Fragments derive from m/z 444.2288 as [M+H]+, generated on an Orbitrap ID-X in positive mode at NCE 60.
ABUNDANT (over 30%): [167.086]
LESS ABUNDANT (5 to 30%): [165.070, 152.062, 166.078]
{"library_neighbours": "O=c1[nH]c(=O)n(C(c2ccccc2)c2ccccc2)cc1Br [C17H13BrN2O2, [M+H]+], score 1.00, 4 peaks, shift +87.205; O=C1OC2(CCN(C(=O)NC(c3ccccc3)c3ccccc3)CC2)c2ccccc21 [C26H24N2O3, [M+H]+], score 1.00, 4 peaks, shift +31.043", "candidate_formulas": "C21H35Cl2N5O (-0.8 ppm), C27H29N3O3 (+1.4 ppm), C15H33N5O10 (-2.7 ppm), C22H35FNO5P (-4.9 ppm); 61 CHNOPSFCl formulas within 5 ppm", "formula": "C27H29N3O3", "fragments": "167.086 C13H11+; 166.078 C13H10+; 165.070 C13H9+", "smiles": "CCOc1ccc(N2CC(CNC(=O)NC(c3ccccc3)c3ccccc3)CC2=O)cc1"}
